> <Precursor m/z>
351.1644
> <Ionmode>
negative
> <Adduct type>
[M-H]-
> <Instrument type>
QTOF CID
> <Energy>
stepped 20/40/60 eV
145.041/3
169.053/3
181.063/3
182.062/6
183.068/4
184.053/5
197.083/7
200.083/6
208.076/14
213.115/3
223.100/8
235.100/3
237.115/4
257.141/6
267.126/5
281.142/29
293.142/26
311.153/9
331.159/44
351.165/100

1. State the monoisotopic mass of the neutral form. 352.1711
2. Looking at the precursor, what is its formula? C17H21F2N4O2-
3. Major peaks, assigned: 331.159 C17H20FN4O2-, 311.153 C17H19N4O2-, 293.142 C14H18FN4O2-, 237.115 C14H13N4-, 235.100 C11H12FN4O-, 200.083 C11H10N3O-, 197.083 C11H9N4-, 183.068 C10H7N4-
4. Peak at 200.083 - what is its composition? C11H10N3O-
5. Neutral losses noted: FH (hydrogen fluoride) to 331.159
6. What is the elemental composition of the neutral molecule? C17H22F2N4O2
7. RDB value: 8
8. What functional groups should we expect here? alcohol, aniline nitrogen, benzene ring, morpholine
9. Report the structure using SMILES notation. CC1CN(c2nc3ccccc3nc2NCC(F)(F)CO)CC(C)O1
10. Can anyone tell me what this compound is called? 3-{[3-(2,6-dimethylmorpholin-4-yl)quinoxalin-2-yl]amino}-2,2-difluoropropan-1-ol
